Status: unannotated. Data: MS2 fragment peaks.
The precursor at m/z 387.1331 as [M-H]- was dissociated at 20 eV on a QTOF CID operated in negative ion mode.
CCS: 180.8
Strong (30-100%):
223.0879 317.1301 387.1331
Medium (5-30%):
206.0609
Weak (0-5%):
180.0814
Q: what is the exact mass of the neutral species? 388.1399. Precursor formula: C21H18F3N2O2-. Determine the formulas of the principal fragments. 317.1301 C20H17N2O2-, 223.0879 C14H11N2O-, 206.0609 C14H8NO-. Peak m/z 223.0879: C14H11N2O-. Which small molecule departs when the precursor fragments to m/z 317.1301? CHF3. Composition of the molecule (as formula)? C21H19F3N2O2. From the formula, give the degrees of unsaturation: 12. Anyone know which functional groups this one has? amide; alcohol; benzene ring; indole; piperidine; pyrrolidine; trifluoromethyl. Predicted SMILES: c12ccccc1c1cccc(CC(=O)N3CC4CC3CC4(O)C(F)(F)F)c1[nH]2.
